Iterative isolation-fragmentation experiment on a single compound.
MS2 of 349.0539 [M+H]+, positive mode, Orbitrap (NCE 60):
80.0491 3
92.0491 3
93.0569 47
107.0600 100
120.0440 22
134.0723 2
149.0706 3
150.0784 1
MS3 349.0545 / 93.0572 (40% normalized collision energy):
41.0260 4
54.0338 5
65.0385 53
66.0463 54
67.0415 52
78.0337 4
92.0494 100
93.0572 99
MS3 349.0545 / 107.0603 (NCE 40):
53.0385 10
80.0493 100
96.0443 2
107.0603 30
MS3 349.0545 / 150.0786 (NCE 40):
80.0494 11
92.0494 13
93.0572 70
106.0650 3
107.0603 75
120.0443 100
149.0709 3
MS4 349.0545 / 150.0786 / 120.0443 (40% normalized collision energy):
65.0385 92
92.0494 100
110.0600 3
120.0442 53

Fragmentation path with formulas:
C16H18BrN2O2+, minus C10H11BrNO2 gives C6H7N+
C16H18BrN2O2+, minus C10H11BrO2 gives C6H7N2+
C16H18BrN2O2+, minus C8H8BrO gives C8H10N2O+, minus CH4N gives C7H6NO+
Which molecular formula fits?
C16H17BrN2O2
Best-matching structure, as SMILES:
Cc1cc(C)c(OCC(=O)NCc2cccnc2)c(Br)c1
What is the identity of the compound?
2-(2-bromo-4,6-dimethylphenoxy)-N-(pyridin-3-ylmethyl)acetamide
